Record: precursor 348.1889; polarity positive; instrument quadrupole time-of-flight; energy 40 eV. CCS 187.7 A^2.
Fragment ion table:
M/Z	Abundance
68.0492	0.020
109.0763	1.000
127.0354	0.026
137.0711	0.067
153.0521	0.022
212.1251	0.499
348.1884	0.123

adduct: [M+H]+
formula: C19H23F2N3O
smiles: Cc1n[nH]c(C)c1CC(=O)N1CCC(Cc2cccc(F)c2F)CC1
